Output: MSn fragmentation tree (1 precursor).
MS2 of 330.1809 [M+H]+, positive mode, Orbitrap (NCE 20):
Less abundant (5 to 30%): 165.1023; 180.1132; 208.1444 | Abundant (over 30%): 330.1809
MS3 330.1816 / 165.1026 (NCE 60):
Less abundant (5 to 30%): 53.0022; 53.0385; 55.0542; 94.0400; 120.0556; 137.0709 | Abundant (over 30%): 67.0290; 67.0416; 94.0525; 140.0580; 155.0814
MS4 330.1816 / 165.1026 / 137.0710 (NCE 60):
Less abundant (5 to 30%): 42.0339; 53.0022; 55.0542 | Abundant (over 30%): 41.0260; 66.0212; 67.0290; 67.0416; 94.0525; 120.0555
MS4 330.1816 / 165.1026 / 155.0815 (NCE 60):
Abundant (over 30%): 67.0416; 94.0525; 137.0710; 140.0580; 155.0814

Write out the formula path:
C18H24N3O3+, minus C9H11NO2 gives C9H13N2O+, minus C2H4 gives C7H9N2O+
Candidate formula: C18H23N3O3. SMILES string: CCn1nc(C(C)C)cc1C(=O)N1CCOc2cc(O)ccc2C1.
